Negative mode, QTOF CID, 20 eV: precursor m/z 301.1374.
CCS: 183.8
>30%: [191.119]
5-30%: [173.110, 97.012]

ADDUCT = [M-H]-
FORMULA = C17H22N2OS
PRECURSOR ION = C17H21N2OS-
NAME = 2-[(3,5-dimethylphenyl)amino]-N-[2-(thiophen-2-yl)ethyl]propanamide
SMILES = Cc1cc(C)cc(NC(C)C(=O)NCCc2cccs2)c1
